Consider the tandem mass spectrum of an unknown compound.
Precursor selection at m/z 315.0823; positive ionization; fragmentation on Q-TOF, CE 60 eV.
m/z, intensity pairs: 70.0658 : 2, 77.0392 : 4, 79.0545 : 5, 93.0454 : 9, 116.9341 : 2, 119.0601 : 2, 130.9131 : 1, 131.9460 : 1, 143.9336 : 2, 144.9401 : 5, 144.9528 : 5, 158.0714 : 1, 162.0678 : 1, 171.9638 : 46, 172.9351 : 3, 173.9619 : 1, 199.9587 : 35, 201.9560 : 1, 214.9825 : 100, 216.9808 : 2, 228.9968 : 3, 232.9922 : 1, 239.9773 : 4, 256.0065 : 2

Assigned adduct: [M+H]+. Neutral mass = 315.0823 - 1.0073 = 314.0750 Da.
Allowing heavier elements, C12H19BrN4O fits at +2.5 ppm (RDBE 5).
Interpreting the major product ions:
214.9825 C7H8BrN2O+, loss of C5H12N2
199.9587 C6H5BrN2O+, loss of C6H15N2
171.9638 C5H5BrN2+, loss of C7H15N2O
144.9401 C3H2BrN2+, loss of C9H18N2O
93.0454 C5H5N2+, loss of C7H15BrN2O
The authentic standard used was 4-bromo-N-methyl-3-(propan-2-yl)-N-(pyrrolidin-3-yl)-1H-pyrazole-5-carboxamide, C12H19BrN4O, SMILES CC(C)c1n[nH]c(C(=O)N(C)C2CCNC2)c1Br.
